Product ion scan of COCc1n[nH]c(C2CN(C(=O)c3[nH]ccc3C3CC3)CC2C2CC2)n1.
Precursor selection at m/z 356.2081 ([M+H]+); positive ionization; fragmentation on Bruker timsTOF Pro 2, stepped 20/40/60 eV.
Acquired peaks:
major (over 30%)	223.1564 [C11H19N4O+]
moderate (5 to 30%)	106.0657 [C7H8N+]; 133.0743; 134.0797; 162.1034 [C9H12N3+]; 163.1240 [C10H15N2+]; 191.1301 [C10H15N4+]; 249.1359 [C12H17N4O2+]; 356.2095 [C19H26N5O2+]
minor (up to 5%)	79.0546 [C6H7+]; 80.0505 [C5H6N+]; 110.0971 [C7H12N+]; 121.0780 [C7H9N2+]; 122.0972 [C8H12N+]; 194.1301 [C10H16N3O+]; 217.1096 [C11H13N4O+]; 221.1406 [C11H17N4O+]
Ion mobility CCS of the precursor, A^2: 188.2
